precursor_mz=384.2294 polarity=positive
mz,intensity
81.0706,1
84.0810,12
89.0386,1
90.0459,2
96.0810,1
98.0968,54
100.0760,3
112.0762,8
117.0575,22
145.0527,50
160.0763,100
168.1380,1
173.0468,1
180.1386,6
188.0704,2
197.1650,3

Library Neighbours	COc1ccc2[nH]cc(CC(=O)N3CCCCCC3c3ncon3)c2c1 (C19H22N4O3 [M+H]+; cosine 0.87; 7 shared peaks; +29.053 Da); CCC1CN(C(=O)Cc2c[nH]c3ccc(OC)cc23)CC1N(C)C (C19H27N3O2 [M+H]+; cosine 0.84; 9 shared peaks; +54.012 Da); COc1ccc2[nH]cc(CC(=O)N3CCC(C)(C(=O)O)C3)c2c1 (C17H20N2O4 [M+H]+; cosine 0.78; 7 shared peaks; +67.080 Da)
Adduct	[M+H]+
Formula	C22H29N3O3
Diagnostic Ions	84.0810 = tetrahydropyridinium (piperidine type)
Smiles	COc1ccc2[nH]cc(CC(=O)N3CCC(CN4CCCCC4=O)CC3)c2c1
Instrument	Bruker timsTOF Pro 2
Collision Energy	60 eV
Ccs	191.9
